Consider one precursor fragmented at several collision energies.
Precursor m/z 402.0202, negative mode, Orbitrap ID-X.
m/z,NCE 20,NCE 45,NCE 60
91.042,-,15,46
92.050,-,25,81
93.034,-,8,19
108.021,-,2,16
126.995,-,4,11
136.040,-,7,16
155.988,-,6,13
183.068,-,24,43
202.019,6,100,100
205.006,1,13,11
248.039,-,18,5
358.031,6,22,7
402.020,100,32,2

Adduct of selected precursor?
[M-H]-
Fragment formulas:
358.031 C18H13ClNO3S-; 248.039 C12H10NO3S-; 136.040 C7H6NO2-; 126.995 C6H4ClO-; 93.034 C6H5O-; 92.050 C6H6N-; 91.042 C6H5N-
Which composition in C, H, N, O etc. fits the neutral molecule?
C19H14ClNO5S
In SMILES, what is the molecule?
O=C(O)c1cccc(NS(=O)(=O)c2ccc(Oc3ccccc3Cl)cc2)c1
